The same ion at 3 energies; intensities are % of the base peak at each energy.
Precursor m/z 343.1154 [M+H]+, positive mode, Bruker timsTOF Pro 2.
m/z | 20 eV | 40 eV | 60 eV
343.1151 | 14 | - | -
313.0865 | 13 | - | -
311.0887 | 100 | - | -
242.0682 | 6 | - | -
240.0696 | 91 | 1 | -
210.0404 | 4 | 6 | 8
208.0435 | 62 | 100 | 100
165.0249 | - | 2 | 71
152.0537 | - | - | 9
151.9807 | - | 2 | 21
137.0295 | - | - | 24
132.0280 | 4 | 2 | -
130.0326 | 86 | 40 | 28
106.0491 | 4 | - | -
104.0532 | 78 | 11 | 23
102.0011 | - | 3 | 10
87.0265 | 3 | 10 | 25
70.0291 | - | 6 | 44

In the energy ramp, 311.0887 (C14H19N2O2S2+) starts as the base peak and 208.0435 (C10H10NO2S+) ends as it.
Formula: C15H22N2O3S2
Smiles: COC(=O)c1cc(C(C)(C)C)sc1NC(=O)N1CCSCC1
